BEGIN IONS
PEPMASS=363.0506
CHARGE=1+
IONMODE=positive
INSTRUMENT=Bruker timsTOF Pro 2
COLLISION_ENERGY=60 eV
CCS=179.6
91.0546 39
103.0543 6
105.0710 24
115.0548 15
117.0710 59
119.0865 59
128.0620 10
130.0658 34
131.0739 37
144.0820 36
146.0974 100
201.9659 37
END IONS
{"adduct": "[M+H]+", "formula": "C17H16BrFN2O", "smiles": "O=C(CN1CCc2ccccc2C1)Nc1ccc(Br)cc1F"}
